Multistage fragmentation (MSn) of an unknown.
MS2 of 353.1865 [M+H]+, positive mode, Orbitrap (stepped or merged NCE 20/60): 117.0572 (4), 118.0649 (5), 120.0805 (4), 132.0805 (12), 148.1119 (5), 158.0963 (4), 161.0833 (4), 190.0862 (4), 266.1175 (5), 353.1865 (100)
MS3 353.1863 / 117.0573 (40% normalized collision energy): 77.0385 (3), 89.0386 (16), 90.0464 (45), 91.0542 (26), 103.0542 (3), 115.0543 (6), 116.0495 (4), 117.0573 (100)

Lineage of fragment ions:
C21H25N2O3+, minus C13H18NO3 gives C8H7N+
Formula: C21H24N2O3
Class: Organoheterocyclic compounds > Quinolines and derivatives > Aminoquinolines and derivatives
Smiles: COc1cc2c(cc1OC)N1C(=O)CC34C=CCN5CCC2C(CC3)C514
